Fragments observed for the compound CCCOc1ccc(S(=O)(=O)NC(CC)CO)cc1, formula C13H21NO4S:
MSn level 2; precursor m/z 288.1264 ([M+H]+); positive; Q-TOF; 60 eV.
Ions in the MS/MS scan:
93.0338|1.000 C6H5O+
109.0290|0.778
81.0343|0.744
65.0391|0.708 C5H5+
77.0382|0.661 C6H5+
91.0544|0.608 C7H7+
72.0806|0.218 C4H10N+
79.0539|0.147 C6H7+
CCS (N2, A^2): 167.0
